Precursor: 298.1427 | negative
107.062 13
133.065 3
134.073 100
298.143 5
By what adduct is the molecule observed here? [M-H]-. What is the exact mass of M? 299.1495. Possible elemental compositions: C14H17N7O (+1.7 ppm), C14H25N3S2 (+3.3 ppm), C12H22N5O2P (-3.8 ppm), C13H21N3O5 (+6.2 ppm), C10H23ClFN5O2 (-8.2 ppm); 27 CHNOPSFCl formulas within 10 ppm. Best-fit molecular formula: C14H17N7O. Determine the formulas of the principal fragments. 134.073 C7H8N3-, 107.062 C6H7N2-. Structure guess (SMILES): O=C(Nc1cnc(C2CC2)nc1)NC1CCc2ncnn2C1. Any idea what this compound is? 1-(2-cyclopropylpyrimidin-5-yl)-3-{5H,6H,7H,8H-[1,2,4]triazolo[1,5-a]pyridin-6-yl}urea. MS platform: Bruker timsTOF Pro 2. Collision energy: 20/40/60 eV combined. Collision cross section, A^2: 178.1.
